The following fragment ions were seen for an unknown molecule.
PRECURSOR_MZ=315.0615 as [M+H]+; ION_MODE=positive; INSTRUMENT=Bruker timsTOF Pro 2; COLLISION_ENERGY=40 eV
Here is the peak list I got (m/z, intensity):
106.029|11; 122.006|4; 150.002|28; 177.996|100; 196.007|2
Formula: C13H12F2N2O3S
Smiles: O=C(c1csc(-c2ccoc2)n1)N1CCOC(C(F)F)C1
